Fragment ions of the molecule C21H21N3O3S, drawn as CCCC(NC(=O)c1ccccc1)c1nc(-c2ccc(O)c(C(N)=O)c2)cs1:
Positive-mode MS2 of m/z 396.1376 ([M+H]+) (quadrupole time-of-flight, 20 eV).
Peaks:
m/z (Th)	RA
105.034	0.05
233.039	0.03
258.059	0.41
275.086	1.00
379.112	0.17
396.139	0.49
CCS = 199.3
